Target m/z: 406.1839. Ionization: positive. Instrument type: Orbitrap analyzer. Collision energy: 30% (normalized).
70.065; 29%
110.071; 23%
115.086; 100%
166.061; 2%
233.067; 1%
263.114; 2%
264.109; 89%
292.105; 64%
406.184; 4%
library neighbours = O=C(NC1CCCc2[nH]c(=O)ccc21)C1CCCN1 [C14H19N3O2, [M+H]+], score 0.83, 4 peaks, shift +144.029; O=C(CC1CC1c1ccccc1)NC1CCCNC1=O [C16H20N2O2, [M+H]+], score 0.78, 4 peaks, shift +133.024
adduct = [M+H]+
neutral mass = 405.1761
formula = C17H23N7O5
precursor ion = C17H24N7O5+
fragments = 292.105 C12H14N5O4+; 264.109 C11H14N5O3+; 115.086 C5H11N2O+
diagnostic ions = 110.071 = histidine immonium; 70.065 = pyrrolinium (proline/pyrrolidine immonium)
class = Amino acids, peptides, and analogues
smiles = CN1C(=O)CC(C(=O)NC(Cc2cnc[nH]2)C(=O)N2CCCC2C(N)=O)NC1=O
name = Taltirelin
